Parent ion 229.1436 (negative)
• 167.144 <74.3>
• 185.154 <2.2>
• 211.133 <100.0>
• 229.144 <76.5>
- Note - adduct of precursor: [M-H]-
- Neutral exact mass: 230.1518
- Molecular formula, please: C12H22O4
- To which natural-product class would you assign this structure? Fatty acids; Fatty Acids and Conjugates; Dicarboxylic acids
- Suggested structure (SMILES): O=C(O)CCCCCCCCCCC(=O)O
- Compound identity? Dodecanedioic acid
- Which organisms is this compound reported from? Phaseolus vulgaris, Homo sapiens
- MS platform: Orbitrap ID-X
- CE: 30% (normalized)
